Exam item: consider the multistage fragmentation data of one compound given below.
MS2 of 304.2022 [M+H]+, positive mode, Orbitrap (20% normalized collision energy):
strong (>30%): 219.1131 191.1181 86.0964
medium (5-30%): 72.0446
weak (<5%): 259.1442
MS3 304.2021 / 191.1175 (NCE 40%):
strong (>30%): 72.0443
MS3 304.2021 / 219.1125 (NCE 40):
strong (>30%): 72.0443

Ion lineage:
C17H26N3O2+, minus C6H11NO gives C11H15N2O+
C17H26N3O2+, minus C5H11N gives C12H15N2O2+
1. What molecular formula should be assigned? C17H25N3O2
2. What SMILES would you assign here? CN(C)C(=O)NC(Cc1ccccc1)C(=O)N1CCCCC1
